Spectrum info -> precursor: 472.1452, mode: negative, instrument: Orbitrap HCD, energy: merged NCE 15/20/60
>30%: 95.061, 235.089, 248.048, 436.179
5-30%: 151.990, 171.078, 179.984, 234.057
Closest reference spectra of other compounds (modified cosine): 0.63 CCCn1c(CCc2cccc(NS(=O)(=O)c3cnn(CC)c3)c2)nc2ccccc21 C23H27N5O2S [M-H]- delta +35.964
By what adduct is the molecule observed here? [M+Cl]-
Formula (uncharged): C24H27N3O3S
What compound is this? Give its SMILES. Cc1cccc(C)c1NC(=O)CC1SC(=Nc2ccccc2)N(CC2CCCO2)C1=O
